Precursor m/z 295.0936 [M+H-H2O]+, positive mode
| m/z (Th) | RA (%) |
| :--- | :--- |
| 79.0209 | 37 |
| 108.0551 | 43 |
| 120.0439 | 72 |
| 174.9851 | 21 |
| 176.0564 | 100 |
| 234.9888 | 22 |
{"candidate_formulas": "C14H12N6O3 (-0.6 ppm), C7H17F4N4O3P (-1.8 ppm), C9H13ClN10O (+2.1 ppm); 30 CHNOPSFCl formulas within 5 ppm", "formula": "C14H12N6O3", "fragments": "176.0564 C7H6N5O+, 120.0439 C7H6NO+", "groups": "carboxylic acid, aniline nitrogen, benzene ring, pyrimidine", "smiles": "Nc1nc(=O)c2nc(CNc3ccc(C(=O)O)cc3)cnc2[nH]1", "instrument": "Orbitrap ID-X", "collision_energy": "NCE 45"}
